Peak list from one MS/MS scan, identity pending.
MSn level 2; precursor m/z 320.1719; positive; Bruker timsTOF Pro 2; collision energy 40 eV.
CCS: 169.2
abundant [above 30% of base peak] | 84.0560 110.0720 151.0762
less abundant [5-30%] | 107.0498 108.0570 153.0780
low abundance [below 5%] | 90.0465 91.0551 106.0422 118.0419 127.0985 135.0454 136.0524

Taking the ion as [M+H]+, the neutral mass is 320.1719 - 1.0073 = 319.1646 Da.
At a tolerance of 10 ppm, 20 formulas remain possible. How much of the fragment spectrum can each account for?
C15H21N5O3 +0.6 ppm, 100%
C12H22FN5O4 -3.0 ppm, 100%
C10H22ClN9O +3.3 ppm, 100%
C9H22N9O2P +3.8 ppm, 100%
Result: C15H21N5O3 (+0.6 ppm, RDBE 8). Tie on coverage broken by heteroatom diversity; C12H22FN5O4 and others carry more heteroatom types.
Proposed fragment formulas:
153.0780 C6H9N4O+, loss of C9H13NO2
151.0762 C9H11O2+, loss of C6H11N5O
110.0720 C5H8N3+, loss of C10H14N2O3
107.0498 C7H7O+, loss of C8H15N5O2; hydroxybenzyl
84.0560 C3H6N3+, loss of C12H16N2O3
Answer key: 1-[(3,4-dimethoxyphenyl)methyl]-3-[1-(4-methyl-4H-1,2,4-triazol-3-yl)ethyl]urea (C15H21N5O3); SMILES COc1ccc(CNC(=O)NC(C)c2nncn2C)cc1OC
